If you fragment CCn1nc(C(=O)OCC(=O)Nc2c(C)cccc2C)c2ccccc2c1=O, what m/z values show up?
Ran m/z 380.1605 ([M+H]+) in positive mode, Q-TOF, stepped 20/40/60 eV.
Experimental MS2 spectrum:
strong (>30%): 130.0298 [C8H4NO+] 201.0669 [C11H9N2O2+]
medium (5-30%): 90.0346 102.0348 [C7H4N+] 145.0407 [C8H5N2O+] 173.0719 [C10H9N2O+] 380.1615 [C21H22N3O4+]
weak (<5%): 117.0458 [C7H5N2+] 173.0358 [C9H5N2O2+] 219.0772 [C11H11N2O3+] 259.0724 [C13H11N2O4+]
Ion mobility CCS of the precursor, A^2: 189.4
